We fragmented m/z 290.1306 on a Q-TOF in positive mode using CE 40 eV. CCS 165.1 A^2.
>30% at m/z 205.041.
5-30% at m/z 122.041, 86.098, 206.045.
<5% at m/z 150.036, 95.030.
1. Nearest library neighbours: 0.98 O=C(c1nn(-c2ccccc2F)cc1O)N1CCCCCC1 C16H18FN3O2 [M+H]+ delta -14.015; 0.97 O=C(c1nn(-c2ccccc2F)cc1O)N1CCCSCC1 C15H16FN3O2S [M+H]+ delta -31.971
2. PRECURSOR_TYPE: [M+H]+
3. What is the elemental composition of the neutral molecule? C15H16FN3O2
4. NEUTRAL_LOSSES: C5H11N (piperidine) to 205.041
5. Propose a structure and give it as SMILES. O=C(c1nn(-c2ccccc2F)cc1O)N1CCCCC1
6. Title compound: 1-(2-fluorophenyl)-3-(piperidine-1-carbonyl)-1H-pyrazol-4-ol
